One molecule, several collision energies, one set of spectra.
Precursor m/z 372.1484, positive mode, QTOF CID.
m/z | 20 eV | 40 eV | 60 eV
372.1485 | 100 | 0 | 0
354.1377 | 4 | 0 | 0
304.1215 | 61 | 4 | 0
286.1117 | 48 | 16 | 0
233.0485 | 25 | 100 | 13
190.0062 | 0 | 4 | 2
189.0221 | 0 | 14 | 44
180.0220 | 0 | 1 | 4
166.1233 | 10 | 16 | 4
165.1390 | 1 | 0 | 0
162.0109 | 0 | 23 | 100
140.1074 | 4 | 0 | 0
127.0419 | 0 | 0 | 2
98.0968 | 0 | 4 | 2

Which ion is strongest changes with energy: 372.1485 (C20H23ClN3O2+) at the low end, 162.0109 (C9H5ClN+) at the high end.
Adduct	[M+H]+
Fragments	304.1215 C16H19ClN3O+; 286.1117 C16H17ClN3+; 233.0485 C12H10ClN2O+; 189.0221 C10H6ClN2+; 166.1233 C10H16NO+; 162.0109 C9H5ClN+
Formula	C20H22ClN3O2
Smiles	CC1(C)CN(C(=O)C2CC2)CCN1C(=O)c1ccc2ccc(Cl)cc2n1
